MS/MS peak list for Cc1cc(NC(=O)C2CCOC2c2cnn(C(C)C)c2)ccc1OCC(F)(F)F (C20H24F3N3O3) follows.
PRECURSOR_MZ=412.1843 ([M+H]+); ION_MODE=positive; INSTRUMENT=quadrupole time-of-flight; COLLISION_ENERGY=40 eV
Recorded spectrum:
abundant (over 30%) | 121.077	139.088	370.139	204.064	284.099
less abundant (5 to 30%) | 94.066	352.128	232.059	81.048	412.186	274.106	123.069	181.134
low abundance (up to 5%) | 119.061	206.080	95.064	104.050	109.077	201.085	324.096
